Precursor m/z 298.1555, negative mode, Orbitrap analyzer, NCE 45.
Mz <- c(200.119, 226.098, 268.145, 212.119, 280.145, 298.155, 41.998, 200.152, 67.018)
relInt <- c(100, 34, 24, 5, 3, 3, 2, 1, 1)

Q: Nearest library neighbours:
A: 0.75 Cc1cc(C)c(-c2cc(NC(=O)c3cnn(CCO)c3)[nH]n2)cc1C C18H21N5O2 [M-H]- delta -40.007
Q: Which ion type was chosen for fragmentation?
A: [M-H]-
Q: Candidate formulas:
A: C9H25N5O4S (+0.2 ppm), C17H21N3O2 (-2.0 ppm), C10H26FN5S2 (+4.7 ppm); 10 CHNOPSFCl formulas within 5 ppm
Q: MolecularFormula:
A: C17H21N3O2
Q: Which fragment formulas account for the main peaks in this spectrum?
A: 268.145 C16H18N3O-, 226.098 C13H12N3O-, 200.119 C12H14N3-
Q: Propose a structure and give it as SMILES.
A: Cc1cc(C)c(-c2cc(NC(=O)C3CCOC3)n[nH]2)cc1C
